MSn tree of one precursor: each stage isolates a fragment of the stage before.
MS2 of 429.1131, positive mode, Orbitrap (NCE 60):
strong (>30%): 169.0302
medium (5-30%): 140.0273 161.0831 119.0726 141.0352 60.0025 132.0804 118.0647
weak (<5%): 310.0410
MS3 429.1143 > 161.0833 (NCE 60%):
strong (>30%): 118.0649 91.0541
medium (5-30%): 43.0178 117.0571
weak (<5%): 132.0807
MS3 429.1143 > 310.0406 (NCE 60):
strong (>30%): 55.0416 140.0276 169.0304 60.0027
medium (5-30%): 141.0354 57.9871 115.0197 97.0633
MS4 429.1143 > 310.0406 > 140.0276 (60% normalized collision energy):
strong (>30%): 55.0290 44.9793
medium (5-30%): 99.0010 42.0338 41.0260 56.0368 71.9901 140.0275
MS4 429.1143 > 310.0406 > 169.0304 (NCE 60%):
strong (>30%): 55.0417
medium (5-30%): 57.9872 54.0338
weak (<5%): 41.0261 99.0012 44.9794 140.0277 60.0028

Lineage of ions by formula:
C21H22ClN4O2S+ -(C8H9N)-> C13H13ClN3O2S+ -(C8H7ClO2)-> C5H6N3S+
C21H22ClN4O2S+ -(C8H9N)-> C13H13ClN3O2S+ -(C7H6ClO)-> C6H7N3OS+
Question: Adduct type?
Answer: [M+H]+
Question: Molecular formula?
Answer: C21H21ClN4O2S
Question: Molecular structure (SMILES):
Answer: C1Cc2ccccc2N1C(=O)CSc1nnc(COc2ccc(Cl)c(C)c2)n1C
